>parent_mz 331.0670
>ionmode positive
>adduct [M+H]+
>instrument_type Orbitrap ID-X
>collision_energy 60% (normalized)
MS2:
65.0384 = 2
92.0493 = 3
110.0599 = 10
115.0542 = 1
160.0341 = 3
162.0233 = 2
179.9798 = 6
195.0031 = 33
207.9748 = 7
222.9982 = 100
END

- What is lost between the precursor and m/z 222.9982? C6H8N2
- State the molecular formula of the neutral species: C17H15ClN2OS
- Rings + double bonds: 11
- Predicted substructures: amide; benzene ring; pyridine; thiophene; aryl chloride
- What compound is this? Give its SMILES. CCc1ccc2c(Cl)c(C(=O)NCc3ccccn3)sc2c1
